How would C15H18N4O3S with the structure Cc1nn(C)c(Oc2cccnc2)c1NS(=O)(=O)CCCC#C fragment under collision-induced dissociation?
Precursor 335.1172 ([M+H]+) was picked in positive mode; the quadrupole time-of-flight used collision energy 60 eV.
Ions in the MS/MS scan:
m/z 78.035[39] [C5H4N+],79.042[100] [C5H5N+],95.037[6],96.045[10] [C5H6NO+],105.045[8],121.041[8],132.069[5],133.077[7]
Ion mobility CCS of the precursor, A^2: 175.6
